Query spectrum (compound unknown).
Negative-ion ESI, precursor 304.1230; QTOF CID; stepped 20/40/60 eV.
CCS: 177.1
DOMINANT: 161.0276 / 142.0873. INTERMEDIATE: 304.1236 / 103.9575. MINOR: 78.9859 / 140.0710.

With [M-H]- as the ion type, we get M = 304.1230 + 1.0073 = 305.1303.
How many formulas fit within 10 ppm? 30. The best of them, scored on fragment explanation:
C13H23NO5S +1.9 ppm, 100%
C11H22F3NO3S +9.9 ppm, 99%
C8H21F2N5O3S -10.0 ppm, 99%
Top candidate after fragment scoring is C13H23NO5S at +1.9 ppm with RDBE 3.
What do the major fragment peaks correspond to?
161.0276 C6H9O3S-, loss of C7H13NO2
142.0873 C7H12NO2-, loss of C6H10O3S
103.9575 C2O3S-, loss of C11H22NO2
Assign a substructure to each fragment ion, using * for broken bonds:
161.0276 *C(=O)CS(=O)(=O)C(C)(C)C
142.0873 *N1CCC(CC(=O)O)CC1
103.9575 *C(=O)CS(*)(=O)=O
The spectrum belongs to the C13H23NO5S compound CC(C)(C)S(=O)(=O)CC(=O)N1CCC(CC(=O)O)CC1.
